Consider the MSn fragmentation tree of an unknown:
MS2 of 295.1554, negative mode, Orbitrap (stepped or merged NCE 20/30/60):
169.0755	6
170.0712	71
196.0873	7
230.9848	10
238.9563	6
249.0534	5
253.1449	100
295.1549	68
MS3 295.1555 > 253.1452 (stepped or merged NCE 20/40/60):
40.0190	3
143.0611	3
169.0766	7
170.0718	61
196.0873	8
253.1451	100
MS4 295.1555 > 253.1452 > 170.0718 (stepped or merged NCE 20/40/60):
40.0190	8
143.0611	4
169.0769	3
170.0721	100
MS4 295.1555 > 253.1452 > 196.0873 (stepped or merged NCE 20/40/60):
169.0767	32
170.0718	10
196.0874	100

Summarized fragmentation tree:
C17H19N4O- -(C2H2O)-> C15H17N4- -(C5H9N)-> C10H8N3-
C17H19N4O- -(C2H2O)-> C15H17N4- -(C3H7N)-> C12H10N3-
Q: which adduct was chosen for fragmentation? [M-H]-
Formula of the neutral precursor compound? C17H20N4O
Best-matching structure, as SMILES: CC(=O)N1CCC(Nc2cc(-c3ccccc3)ncn2)CC1
